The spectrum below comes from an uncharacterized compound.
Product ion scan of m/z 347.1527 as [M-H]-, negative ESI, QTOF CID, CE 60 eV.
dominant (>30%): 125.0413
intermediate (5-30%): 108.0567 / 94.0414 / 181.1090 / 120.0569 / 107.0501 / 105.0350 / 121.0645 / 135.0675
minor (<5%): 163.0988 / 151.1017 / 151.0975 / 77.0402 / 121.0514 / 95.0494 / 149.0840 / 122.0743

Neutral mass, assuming [M-H]-: 347.1527 + 1.0073 = 348.1600 Da.
Mass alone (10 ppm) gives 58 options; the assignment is C17H21FN4O3, error +0.6 ppm, RDBE 9.
Sub-formulas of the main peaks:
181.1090 C8H13N4O-, loss of C9H7FO2
125.0413 C7H6FO-, loss of C10H14N4O2
120.0569 C6H6N3-, loss of C11H14FNO3
108.0567 C5H6N3-, loss of C12H14FNO3
107.0501 C7H7O-, loss of C10H13FN4O2
105.0350 C7H5O-, loss of C10H15FN4O2
94.0414 C4H4N3-, loss of C13H16FNO3
Answer: 2-(2-fluoro-5-methylphenoxy)-N-methyl-N-{[(2S,3S)-3-(1H-1,2,4-triazol-5-yl)oxolan-2-yl]methyl}acetamide; C17H21FN4O3; Cc1ccc(F)c(OCC(=O)N(C)CC2OCCC2c2ncn[nH]2)c1
